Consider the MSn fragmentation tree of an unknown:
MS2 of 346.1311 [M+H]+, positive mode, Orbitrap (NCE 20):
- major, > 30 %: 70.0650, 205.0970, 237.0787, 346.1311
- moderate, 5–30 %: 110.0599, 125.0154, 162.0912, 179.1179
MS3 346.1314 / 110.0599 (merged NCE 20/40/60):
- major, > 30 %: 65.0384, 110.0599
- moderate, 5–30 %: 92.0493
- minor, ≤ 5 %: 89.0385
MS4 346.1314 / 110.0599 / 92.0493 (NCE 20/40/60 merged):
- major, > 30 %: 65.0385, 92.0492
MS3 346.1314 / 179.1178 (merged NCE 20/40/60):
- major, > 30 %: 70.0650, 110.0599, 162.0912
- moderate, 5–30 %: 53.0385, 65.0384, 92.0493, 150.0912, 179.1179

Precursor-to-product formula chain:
C18H21ClN3O2+, minus C12H13ClN2O gives C6H8NO+, minus H2O gives C6H6N+
C18H21ClN3O2+, minus C8H6ClNO gives C10H15N2O+
formula	C18H20ClN3O2
smiles	c1(C)ccc(OC2CCN(C(=O)NCc3ccc(Cl)cc3)C2)nc1
